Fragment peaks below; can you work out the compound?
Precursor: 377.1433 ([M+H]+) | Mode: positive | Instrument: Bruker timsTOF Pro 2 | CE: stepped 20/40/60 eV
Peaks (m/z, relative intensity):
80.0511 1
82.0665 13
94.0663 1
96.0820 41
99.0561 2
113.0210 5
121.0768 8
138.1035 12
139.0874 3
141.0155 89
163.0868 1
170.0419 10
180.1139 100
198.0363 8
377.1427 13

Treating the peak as [M+H]+ leaves a neutral of 377.1433 - 1.0073 = 376.1360 Da.
113 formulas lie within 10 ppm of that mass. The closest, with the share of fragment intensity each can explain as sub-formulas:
C15H19F3N4O4 +0.5 ppm, 100%
C13H16N10O4 +1.1 ppm, 100%
C13H24N6O3S2 +2.4 ppm, 100%
C11H21N8O5P -3.3 ppm, 100%
C18H18F2N4O3 +3.5 ppm, 100%
Coverage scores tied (C18H18F2N4O3, C13H16N10O4); formula set to C18H18F2N4O3 (+3.5 ppm, RDBE 11).
Main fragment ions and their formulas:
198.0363 C9H6F2NO2+, loss of C9H13N3O
170.0419 C8H6F2NO+, loss of C10H13N3O2
141.0155 C7H3F2O+, loss of C11H16N4O2
113.0210 C6H3F2+, loss of C12H16N4O3
96.0820 C6H10N+, loss of C12H9F2N3O3
Suggested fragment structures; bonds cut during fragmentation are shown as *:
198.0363 *C(=O)CNC(=O)c1ccc(F)cc1F
170.0419 *CNC(=O)c1ccc(F)cc1F
141.0155 *C(=O)c1ccc(F)cc1F
113.0210 *c1ccc(F)cc1F
The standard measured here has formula C18H18F2N4O3 and structure Cc1nnc(C23CCC2CCN3C(=O)CNC(=O)c2ccc(F)cc2F)o1.
